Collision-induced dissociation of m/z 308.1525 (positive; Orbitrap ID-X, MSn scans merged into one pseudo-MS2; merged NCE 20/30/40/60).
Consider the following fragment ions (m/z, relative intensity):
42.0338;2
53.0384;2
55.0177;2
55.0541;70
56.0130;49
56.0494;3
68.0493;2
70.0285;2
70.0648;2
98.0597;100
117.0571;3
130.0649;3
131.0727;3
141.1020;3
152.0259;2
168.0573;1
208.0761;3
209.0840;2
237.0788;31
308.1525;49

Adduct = [M+H]+
Formula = C16H22ClN3O
Fragments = 98.0597 C5H8NO+, 56.0130 C2H2NO+, 55.0541 C4H7+
Diagnostic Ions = 70.0648 = pyrrolinium (proline/pyrrolidine immonium)
Smiles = Cc1ccc(Cl)cc1N1CCN(C(=O)N2CCCC2)CC1
Name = 1-(5-chloro-2-methylphenyl)-4-(1-pyrrolidinylcarbonyl)piperazine
